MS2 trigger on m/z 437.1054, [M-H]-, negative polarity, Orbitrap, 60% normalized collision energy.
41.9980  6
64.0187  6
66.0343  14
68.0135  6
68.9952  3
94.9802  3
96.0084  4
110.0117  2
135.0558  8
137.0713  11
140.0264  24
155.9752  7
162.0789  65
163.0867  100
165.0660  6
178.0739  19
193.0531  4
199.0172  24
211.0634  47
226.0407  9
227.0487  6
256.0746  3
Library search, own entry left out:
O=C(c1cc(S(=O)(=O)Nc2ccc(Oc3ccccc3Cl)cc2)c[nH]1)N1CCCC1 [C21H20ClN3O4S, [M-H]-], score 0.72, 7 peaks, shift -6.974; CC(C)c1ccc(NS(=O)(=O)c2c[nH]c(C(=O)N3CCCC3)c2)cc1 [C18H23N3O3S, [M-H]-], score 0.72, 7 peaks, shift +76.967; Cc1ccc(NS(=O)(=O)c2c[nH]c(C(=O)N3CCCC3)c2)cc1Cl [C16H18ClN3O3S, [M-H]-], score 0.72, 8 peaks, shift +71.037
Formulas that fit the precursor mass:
C19H23ClN4O4S (-0.4 ppm), C19H20ClF5N2O2 (-1.5 ppm), C24H22O6S (-2.4 ppm); 142 CHNOPSFCl formulas within 5 ppm
Anyone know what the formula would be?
C19H23ClN4O4S
Write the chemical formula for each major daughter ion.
193.0531 C10H10ClN2-, 135.0558 C7H7N2O-, 68.0135 C3H2NO-, 66.0343 C4H4N-, 64.0187 C4H2N-, 41.9980 CNO-
Single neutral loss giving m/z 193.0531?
C9H12N2O4S
Title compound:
N-(5-CHLORO-2-METHYLPHENYL)-2-[N-METHYL5-(PYRROLIDINE-1-CARBONYL)-1H-PYRROLE-3-SULFONAMIDO]ACETAMIDE
Identify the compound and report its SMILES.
Cc1ccc(Cl)cc1NC(=O)CN(C)S(=O)(=O)c1c[nH]c(C(=O)N2CCCC2)c1
